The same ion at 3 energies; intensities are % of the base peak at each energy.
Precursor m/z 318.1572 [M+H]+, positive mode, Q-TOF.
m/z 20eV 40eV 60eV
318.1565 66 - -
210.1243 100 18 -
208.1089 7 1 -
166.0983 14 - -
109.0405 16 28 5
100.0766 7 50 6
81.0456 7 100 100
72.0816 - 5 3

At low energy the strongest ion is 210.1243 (C10H16N3O2+), but at high energy 81.0456 (C4H5N2+) outgrows it.
Question: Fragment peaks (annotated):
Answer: 210.1243 C10H16N3O2+; 166.0983 C8H12N3O+; 109.0405 C5H5N2O+; 100.0766 C5H10NO+; 81.0456 C4H5N2+
Question: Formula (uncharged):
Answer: C15H19N5O3
Question: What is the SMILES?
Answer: CC1CN(C(=O)Cc2ccn[nH]2)CC(c2nc(C3CC3)no2)O1
